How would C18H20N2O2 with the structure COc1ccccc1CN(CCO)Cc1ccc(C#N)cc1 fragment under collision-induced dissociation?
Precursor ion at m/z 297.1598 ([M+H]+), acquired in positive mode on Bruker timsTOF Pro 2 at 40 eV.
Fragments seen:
ABUNDANT: 91.055 [C7H7+], 121.066 [C8H9O+]
LESS ABUNDANT: 93.070 [C7H9+]
LOW ABUNDANCE: 65.039 [C5H5+]
